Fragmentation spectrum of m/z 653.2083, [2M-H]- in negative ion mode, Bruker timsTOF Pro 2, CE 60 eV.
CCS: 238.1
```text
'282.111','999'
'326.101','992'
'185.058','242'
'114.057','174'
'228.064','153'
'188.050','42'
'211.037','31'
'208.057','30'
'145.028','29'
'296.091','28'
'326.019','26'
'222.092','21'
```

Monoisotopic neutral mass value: 327.1082
Molecular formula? C16H16F3NO3
Structure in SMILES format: c1ccc(C2CC2C(=O)N2CCC(C(=O)O)C2)c(C(F)(F)F)c1
